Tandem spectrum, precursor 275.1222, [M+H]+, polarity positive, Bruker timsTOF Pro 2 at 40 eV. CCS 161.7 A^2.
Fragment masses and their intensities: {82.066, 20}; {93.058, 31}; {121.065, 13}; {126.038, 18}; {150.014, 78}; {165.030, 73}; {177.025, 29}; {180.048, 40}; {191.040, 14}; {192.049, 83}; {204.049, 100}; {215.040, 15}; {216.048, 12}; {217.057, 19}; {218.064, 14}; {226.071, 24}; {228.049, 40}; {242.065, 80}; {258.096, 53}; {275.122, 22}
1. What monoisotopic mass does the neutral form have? 274.1140
2. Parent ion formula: C15H19N2OS+
3. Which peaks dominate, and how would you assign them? 242.065 C14H12NOS+; 204.049 C11H10NOS+; 192.049 C10H10NOS+
4. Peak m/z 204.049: C11H10NOS+
5. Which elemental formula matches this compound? C15H18N2OS
6. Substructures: methoxy, secondary amine, benzene ring, piperidine, thiazole
7. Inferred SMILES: COc1ccccc1-c1csc(C2CCNCC2)n1
8. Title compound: 4-[4-(2-methoxyphenyl)-1,3-thiazol-2-yl]piperidine
